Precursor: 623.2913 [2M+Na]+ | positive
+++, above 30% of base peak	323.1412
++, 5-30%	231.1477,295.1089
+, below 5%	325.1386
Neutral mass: 300.1508
Give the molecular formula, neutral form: C14H24N2O3S
Precursor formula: C28H48N4NaO6S2+
Fragment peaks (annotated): 295.1089 C12H20N2NaO3S+; 231.1477 C12H20N2NaO+
Please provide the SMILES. C1CN(CCC(=O)N(C2CCC2)C2CCC2)S(=O)(=O)C1
Which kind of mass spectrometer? Bruker timsTOF Pro 2
CE: 60 eV
CCS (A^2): 241.2
